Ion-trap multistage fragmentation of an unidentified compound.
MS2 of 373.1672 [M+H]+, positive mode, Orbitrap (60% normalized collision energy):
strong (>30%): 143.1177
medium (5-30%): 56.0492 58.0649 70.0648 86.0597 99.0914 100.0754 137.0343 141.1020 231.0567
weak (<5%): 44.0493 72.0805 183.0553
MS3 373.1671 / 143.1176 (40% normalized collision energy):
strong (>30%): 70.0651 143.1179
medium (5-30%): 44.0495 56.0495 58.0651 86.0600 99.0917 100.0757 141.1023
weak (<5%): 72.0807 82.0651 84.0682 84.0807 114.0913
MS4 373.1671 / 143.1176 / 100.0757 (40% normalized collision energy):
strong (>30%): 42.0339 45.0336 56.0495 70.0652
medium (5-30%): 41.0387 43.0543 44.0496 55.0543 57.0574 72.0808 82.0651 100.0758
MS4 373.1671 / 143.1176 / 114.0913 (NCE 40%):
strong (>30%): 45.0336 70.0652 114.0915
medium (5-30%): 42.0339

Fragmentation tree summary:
C19H22FN4O3+, minus C12H7FN2O2 gives C7H15N2O+, minus C2H5N gives C5H10NO+
C19H22FN4O3+, minus C12H7FN2O2 gives C7H15N2O+, minus CH3N gives C6H12NO+
Q: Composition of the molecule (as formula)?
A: C19H21FN4O3
Q: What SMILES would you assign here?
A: O=C(Nc1ccc(Oc2ccc(F)cc2)nc1)N1CCN2CCOCC2C1
